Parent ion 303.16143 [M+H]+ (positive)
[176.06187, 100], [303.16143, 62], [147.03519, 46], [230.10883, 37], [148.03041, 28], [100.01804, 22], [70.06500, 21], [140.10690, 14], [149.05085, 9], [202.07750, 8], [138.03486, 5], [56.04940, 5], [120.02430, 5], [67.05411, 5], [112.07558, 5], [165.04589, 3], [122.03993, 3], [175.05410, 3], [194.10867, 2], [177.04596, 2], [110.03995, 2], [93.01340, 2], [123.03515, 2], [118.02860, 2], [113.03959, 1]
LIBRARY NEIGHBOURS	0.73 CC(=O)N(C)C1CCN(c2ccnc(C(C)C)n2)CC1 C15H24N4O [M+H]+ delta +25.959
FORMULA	C16H19FN4O
FRAGMENTS	230.10883 C13H13FN3+, 176.06187 C9H7FN3+, 147.03519 C8H4FN2+, 140.10690 C8H14NO+, 70.06500 C4H8N+
SMILES	CC(=O)N(C)C1CCN(c2ncnc3cc(F)ccc23)CC1
INSTRUMENT	Orbitrap ID-X, MSn scans merged into one pseudo-MS2
COLLISION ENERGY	stepped or merged NCE 20/40/45/60
